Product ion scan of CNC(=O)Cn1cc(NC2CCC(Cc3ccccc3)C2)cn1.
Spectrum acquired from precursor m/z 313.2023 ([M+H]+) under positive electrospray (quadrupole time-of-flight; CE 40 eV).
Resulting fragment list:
(69.0450,7.3)
(80.0498,8.8)
(81.0452,8.6)
(91.0547,100.0)
(96.0561,63.5)
(117.0706,11.2)
(122.0716,6.7)
(129.0698,9.7)
(131.0855,13.7)
(133.0765,24.8)
(134.0827,14.6)
(149.0602,17.3)
(150.1027,6.6)
(198.1277,9.9)
(225.1394,22.5)
(254.1656,16.9)
Collision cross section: 183.9
